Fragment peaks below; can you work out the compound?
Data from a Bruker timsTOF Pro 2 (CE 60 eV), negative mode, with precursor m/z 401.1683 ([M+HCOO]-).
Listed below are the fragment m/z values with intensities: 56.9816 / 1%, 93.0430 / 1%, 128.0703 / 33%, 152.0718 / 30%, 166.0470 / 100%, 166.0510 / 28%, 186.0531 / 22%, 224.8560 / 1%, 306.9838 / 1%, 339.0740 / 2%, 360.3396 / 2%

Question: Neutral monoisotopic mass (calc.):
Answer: 356.1712
Question: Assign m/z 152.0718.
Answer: C8H10NO2-
Question: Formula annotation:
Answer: C18H23F3N2O2
Question: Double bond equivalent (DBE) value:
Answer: 7
Question: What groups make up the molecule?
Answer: amide, tertiary amine, benzene ring, pyrrolidine, trifluoromethyl
Question: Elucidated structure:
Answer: O=C(NC1CCN(Cc2ccc(C(F)(F)F)cc2)C1)C1CCOCC1
Question: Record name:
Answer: N-(1-{[4-(trifluoromethyl)phenyl]methyl}pyrrolidin-3-yl)oxane-4-carboxamide
